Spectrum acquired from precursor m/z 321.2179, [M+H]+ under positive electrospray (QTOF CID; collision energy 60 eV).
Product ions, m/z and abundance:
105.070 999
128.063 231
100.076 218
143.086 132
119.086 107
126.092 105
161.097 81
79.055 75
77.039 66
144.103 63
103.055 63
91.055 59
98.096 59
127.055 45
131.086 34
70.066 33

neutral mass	320.2100
fragments	128.063 C10H8+, 105.070 C8H9+, 100.076 C5H10NO+
diagnostic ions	100.076 = methylene-morpholinium; 91.055 = benzyl/tropylium; 77.039 = phenyl
formula	C18H28N2O3
groups	amide; alcohol; tertiary amine; benzene ring; morpholine
smiles	Cc1ccc(CCCC(=O)NCC(O)CN2CCOCC2)cc1
